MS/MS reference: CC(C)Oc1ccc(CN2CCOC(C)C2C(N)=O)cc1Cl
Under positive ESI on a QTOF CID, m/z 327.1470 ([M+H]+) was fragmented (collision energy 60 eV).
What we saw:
large (30-100%) | 141.0110 [C7H6ClO+]
medium (5-30%) | 77.0393 [C6H5+],105.0343 [C7H5O+]
Ion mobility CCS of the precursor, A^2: 180.9
